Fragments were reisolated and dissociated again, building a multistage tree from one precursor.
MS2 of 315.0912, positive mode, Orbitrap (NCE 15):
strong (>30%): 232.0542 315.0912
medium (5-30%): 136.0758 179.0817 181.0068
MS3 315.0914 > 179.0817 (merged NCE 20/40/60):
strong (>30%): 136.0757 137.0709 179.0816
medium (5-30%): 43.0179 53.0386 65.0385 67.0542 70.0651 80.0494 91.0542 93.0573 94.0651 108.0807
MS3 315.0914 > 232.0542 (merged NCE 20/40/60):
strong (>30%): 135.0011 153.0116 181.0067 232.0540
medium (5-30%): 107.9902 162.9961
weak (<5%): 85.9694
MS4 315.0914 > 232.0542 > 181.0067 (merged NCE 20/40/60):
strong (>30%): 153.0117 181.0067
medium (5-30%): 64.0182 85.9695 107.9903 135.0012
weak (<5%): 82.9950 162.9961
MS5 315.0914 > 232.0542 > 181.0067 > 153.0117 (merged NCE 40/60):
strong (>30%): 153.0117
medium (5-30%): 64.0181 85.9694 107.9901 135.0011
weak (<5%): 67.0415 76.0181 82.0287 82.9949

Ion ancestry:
C15H15N4O2S+ -(C6H4N2S)-> C9H11N2O2+
C15H15N4O2S+ -(C4H5NO)-> C11H10N3OS+
Adduct: [M+H]+
Formula: C15H14N4O2S
Smiles: Cc1cc(C2CCCN2C(=O)c2nc3cccnc3s2)no1
